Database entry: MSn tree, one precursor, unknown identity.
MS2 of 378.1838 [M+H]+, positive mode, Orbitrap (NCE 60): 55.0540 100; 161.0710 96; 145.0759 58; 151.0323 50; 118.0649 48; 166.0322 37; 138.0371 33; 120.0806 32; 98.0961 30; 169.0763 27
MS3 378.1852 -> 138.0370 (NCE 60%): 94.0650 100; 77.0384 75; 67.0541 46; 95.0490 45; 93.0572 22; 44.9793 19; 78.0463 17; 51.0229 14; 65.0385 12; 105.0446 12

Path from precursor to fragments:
C19H28N3O3S+ -(C12H20N2O3)-> C7H8NS+
FORMULA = C19H27N3O3S
SMILES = CCCCN1N=C(C(=O)N2CCCCCC2)S(=O)(=O)c2ccc(C)cc21
NAME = 1-AZEPANYL(1-BUTYL-7-METHYL-4,4-DIOXIDO-1H-4,1,2-BENZOTHIADIAZIN-3-YL)METHANONE
